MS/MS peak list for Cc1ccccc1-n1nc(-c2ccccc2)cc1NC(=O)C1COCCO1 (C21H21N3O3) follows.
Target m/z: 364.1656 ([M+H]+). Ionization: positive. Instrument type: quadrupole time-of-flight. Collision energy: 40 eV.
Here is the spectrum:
Mz=87.045, int=3, ion=C4H7O2+; Mz=103.055, int=2; Mz=104.050, int=3; Mz=106.066, int=2; Mz=120.082, int=4; Mz=132.069, int=5; Mz=147.092, int=8; Mz=148.088, int=3; Mz=171.092, int=3; Mz=209.108, int=7; Mz=233.108, int=5, ion=C16H13N2+; Mz=250.134, int=100, ion=C16H16N3+; Mz=262.134, int=3, ion=C17H16N3+; Mz=274.134, int=6, ion=C18H16N3+; Mz=276.114, int=79, ion=C17H14N3O+; Mz=336.172, int=30, ion=C20H22N3O2+; Mz=364.167, int=22, ion=C21H22N3O3+
